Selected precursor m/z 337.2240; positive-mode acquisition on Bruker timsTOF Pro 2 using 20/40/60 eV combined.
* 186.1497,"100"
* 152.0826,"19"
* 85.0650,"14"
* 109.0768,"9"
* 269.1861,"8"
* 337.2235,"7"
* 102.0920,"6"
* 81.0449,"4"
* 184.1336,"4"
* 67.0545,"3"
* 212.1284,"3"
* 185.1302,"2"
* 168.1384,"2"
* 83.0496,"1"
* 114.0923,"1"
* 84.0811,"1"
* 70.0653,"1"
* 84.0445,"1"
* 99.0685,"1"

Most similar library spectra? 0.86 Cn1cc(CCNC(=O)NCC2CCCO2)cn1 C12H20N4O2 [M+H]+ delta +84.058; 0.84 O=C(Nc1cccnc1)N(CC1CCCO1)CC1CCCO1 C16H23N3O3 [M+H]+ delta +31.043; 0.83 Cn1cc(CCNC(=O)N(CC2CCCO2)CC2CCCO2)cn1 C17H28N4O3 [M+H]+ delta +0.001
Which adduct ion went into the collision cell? [M+H]+
Exact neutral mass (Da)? 336.2161
Candidate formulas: C14H29FN4O4 (-1.7 ppm), C17H28N4O3 (+1.7 ppm), C15H30F2N4S (+2.4 ppm), C15H25FN8 (-5.6 ppm), C17H31ClF2N2 (+7.0 ppm); 19 CHNOPSFCl formulas within 10 ppm
Elemental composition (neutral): C17H28N4O3
Give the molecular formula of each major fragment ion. 269.1861 C14H25N2O3+, 186.1497 C10H20NO2+, 152.0826 C7H10N3O+, 109.0768 C6H9N2+, 85.0650 C5H9O+
Write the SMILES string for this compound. CC(Cn1cccn1)NC(=O)N(CC1CCCO1)CC1CCCO1
